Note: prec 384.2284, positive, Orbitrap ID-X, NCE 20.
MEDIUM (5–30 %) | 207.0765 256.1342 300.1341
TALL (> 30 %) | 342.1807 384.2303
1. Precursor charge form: [M+H]+
2. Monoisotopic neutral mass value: 383.2209
3. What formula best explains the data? C22H29N3O3
4. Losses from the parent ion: C3H6 (propene) to 342.1807
5. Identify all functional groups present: amide; benzene ring
6. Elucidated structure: c1cc(OC(C)C(=O)NN)ccc1C(=O)Nc1c(C(C)C)cccc1C(C)C
